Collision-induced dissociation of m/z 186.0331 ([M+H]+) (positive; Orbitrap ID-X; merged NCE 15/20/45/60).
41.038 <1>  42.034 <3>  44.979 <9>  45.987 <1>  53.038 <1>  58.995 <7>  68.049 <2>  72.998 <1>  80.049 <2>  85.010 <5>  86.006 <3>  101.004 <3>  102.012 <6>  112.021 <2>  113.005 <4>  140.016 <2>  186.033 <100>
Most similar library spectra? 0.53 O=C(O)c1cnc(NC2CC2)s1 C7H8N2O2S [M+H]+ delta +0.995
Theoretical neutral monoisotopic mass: 185.0259
Which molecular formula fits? C6H7N3O2S
Give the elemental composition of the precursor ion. C6H8N3O2S+
Loss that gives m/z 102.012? C4H4O2
What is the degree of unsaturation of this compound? 5
Please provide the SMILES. C1Sc2cnnn2CC1C(=O)O
Compound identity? 5H,6H,7H-[1,2,3]triazolo[4,3-b][1,3]thiazine-6-carboxylic acid
